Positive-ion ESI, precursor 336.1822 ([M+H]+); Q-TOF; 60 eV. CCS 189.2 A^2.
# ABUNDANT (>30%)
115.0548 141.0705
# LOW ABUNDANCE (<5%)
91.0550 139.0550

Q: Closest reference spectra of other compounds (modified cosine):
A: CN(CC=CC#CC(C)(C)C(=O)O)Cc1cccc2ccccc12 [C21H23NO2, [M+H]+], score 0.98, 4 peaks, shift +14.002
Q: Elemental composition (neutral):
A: C19H21N5O
Q: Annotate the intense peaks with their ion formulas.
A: 141.0705 C11H9+
Q: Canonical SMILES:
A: O=C(Cn1cnnn1)N(Cc1cccc2ccccc12)C1CCCC1
